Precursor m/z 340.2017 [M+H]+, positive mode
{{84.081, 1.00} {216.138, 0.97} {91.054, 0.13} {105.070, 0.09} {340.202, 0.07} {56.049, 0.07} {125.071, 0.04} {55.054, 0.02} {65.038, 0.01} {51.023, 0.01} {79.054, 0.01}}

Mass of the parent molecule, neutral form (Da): 339.1947
Elemental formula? C20H25N3O2
Identify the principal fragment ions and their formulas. 216.138 C14H18NO+, 125.071 C6H9N2O+, 105.070 C8H9+, 91.054 C7H7+, 84.081 C5H10N+, 56.049 C3H6N+
Assigned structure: Cc1cc(C)nc(OC2CCCN(C(=O)CCc3ccccc3)C2)n1
Instrument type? Orbitrap ID-X, MSn scans merged into one pseudo-MS2
Energy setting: stepped or merged NCE 15/20/40/60
